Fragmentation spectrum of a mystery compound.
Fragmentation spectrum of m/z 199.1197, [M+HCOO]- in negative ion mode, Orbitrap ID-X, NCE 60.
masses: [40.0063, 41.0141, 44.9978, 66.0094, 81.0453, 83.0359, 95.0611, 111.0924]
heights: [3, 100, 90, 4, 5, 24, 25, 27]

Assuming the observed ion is [M+HCOO]-, M is 199.1197 - 44.9982 = 154.1215 Da.
At 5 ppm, C7H14N4 stands as the lone formula (error -2.3 ppm, RDBE 3).
Product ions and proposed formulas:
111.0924 C6H11N2-, loss of C2H4N2O2
95.0611 C5H7N2-, loss of C3H8N2O2
83.0359 C2H3N4-, loss of C6H12O2
81.0453 C4H5N2-, loss of C4H10N2O2
66.0094 C2N3-, loss of C6H15NO2
41.0141 CHN2-, loss of C7H14N2O2
40.0063 CN2-, loss of C7H15N2O2
The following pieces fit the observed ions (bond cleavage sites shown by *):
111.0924 *C(N)=NC(C)(C)CC
83.0359 *N=C(N)NC#N
81.0453 *C(N)=NC(*)(C)C
66.0094 *N=C(*)NC#N
Hit: Guancydine, C7H14N4, CC(C)(CC)N=C(N)NC#N
Isomers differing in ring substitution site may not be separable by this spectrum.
